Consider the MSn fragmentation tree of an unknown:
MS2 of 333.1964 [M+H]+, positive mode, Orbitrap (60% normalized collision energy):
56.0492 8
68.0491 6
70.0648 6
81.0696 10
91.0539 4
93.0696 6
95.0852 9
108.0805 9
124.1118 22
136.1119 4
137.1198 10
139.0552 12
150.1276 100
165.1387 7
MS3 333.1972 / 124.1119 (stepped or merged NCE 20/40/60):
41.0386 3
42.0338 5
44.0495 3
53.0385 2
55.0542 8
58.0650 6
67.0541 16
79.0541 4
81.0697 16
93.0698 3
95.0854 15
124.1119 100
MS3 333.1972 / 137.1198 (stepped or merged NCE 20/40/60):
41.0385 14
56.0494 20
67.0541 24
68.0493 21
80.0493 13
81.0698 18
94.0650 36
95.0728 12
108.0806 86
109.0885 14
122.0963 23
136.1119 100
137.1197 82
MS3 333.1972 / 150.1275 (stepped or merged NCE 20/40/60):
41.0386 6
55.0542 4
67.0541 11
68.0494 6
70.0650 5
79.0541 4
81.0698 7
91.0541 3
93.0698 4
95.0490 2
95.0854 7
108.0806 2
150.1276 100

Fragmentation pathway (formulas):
C19H26FN2O2+, minus C11H12FNO2 gives C8H14N+
C19H26FN2O2+, minus C10H11FNO2 gives C9H15N+
C19H26FN2O2+, minus C9H10FNO2 gives C10H16N+
Formula: C19H25FN2O2
Smiles: CC(Oc1ccccc1F)C(=O)N1CC(N2CC3CCCC3C2)C1
